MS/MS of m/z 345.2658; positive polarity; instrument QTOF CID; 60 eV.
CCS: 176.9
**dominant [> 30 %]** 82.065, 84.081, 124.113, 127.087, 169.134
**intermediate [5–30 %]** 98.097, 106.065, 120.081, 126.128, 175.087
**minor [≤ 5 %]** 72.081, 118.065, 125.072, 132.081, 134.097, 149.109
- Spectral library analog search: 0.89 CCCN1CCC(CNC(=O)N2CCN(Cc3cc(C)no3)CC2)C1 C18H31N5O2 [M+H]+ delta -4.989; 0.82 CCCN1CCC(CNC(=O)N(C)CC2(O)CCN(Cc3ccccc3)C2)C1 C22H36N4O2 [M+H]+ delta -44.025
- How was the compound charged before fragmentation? [M+H]+
- What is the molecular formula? C20H32N4O
- Annotated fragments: 169.134 C9H17N2O+, 127.087 C6H11N2O+, 126.128 C8H16N+, 124.113 C8H14N+, 120.081 C8H10N+, 106.065 C7H8N+, 84.081 C5H10N+, 82.065 C5H8N+
- Structure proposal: CCCN1CCC(CNC(=O)N2CCCN(c3ccccc3)CC2)C1
